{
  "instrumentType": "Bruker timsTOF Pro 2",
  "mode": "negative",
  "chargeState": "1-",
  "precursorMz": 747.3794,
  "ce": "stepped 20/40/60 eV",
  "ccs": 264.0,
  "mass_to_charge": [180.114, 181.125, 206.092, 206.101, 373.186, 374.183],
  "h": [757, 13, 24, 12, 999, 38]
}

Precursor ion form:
[2M-H]-
Top-ranked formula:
C17H25F3N4O2
Candidate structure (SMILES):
CCc1n[nH]c(=O)c(CNC(=O)NC2CCC(C(F)(F)F)CC2)c1CC
